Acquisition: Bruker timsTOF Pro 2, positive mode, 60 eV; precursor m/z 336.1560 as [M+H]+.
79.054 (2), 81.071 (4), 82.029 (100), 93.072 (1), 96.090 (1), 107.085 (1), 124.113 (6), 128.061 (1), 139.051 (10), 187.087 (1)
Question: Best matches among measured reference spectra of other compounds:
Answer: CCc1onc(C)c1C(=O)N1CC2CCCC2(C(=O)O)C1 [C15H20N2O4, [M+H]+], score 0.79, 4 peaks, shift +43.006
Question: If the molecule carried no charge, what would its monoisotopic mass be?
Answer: 335.1481
Question: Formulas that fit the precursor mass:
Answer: C17H25N3S2 (-0.8 ppm), C16H21N3O5 (+1.8 ppm), C14H26NO6P (-3.1 ppm), C8H24Cl2FN9 (-8.5 ppm); 44 CHNOPSFCl formulas within 10 ppm
Question: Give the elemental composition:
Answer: C16H21N3O5
Question: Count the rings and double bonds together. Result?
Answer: 8
Question: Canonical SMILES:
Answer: Cn1c(=O)ccn(CC(=O)N2C(C(=O)O)CC3CCCCC32)c1=O
